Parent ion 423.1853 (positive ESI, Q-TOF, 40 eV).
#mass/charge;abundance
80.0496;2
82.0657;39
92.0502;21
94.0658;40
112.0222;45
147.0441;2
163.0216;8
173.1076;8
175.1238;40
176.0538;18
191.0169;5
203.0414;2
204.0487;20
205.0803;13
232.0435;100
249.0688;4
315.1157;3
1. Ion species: [M+H]+
2. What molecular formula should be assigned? C23H26N4O2S
3. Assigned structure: Cc1nc(COc2cccc(C(=O)NC3CCN(Cc4cccnc4)CC3)c2)cs1
